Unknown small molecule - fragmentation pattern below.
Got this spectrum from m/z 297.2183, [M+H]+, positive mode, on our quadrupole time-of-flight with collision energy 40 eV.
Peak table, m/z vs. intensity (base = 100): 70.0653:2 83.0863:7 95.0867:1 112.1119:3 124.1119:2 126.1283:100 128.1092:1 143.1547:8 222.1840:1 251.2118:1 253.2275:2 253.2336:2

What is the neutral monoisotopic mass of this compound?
296.2100
The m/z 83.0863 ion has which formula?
C6H11+
Top-ranked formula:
C16H28N2O3
Unsaturation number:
4
Predicted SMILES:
CN1CCC(C(C)NC(=O)C(C(=O)O)C2CCCC2)CC1
